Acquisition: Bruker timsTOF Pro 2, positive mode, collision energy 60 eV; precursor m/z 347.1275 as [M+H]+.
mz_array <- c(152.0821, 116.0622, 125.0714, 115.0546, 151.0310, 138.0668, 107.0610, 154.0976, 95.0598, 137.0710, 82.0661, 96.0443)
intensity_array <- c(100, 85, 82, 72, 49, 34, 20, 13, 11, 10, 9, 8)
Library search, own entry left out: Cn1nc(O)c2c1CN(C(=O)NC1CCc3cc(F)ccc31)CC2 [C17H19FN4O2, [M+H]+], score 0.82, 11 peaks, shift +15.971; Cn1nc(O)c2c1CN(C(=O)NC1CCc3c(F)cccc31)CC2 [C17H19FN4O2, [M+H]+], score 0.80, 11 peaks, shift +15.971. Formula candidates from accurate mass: C17H19ClN4O2 (+1.6 ppm), C14H22F4O3S (-6.8 ppm), C9H20ClFN6O5 (+10.0 ppm); 90 CHNOPSFCl formulas within 10 ppm. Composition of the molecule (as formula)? C17H19ClN4O2. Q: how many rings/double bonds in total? 10. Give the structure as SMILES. Cn1nc(O)c2c1CN(C(=O)NC1CCc3cc(Cl)ccc31)CC2.
